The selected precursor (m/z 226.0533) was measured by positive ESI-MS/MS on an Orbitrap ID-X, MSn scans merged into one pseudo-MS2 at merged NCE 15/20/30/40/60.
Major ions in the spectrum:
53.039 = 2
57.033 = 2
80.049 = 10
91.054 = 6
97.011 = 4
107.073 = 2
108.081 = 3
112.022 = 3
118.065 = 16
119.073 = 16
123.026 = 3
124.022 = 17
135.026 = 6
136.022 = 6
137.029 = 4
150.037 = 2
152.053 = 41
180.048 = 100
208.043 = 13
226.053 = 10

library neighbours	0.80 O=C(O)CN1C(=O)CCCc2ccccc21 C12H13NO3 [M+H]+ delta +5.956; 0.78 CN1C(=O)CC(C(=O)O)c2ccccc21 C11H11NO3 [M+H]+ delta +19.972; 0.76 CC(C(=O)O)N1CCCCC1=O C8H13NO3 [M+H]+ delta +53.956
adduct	[M+H]+
neutral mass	225.0460
candidate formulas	C10H11NO3S (+0.3 ppm), C5H12ClN5OS (+4.1 ppm), C11H4FN5 (+4.2 ppm), C7H12FNO4S (-4.8 ppm); 7 CHNOPSFCl formulas within 5 ppm
formula	C10H11NO3S
neutral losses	H2O (water) to 208.043, CH2O2 (formic acid (or H2O + CO)) to 180.048
smiles	O=C(O)CN1C(=O)CCCc2sccc21
